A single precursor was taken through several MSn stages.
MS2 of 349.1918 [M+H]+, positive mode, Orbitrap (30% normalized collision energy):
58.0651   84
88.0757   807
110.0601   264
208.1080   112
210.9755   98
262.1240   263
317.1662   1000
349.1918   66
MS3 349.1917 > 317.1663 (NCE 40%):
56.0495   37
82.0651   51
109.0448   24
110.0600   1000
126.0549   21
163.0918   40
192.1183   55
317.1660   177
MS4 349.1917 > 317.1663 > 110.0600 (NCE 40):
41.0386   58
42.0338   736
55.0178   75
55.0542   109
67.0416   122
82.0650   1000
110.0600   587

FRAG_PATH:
C19H26FN2O3+ -(CH4O)-> C18H22FN2O2+ -(C12H14FNO)-> C6H8NO+
- Molecular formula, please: C19H25FN2O3
- Which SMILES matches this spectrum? COCCN1CC(C(=O)N2CCCC2Cc2cccc(F)c2)CC1=O
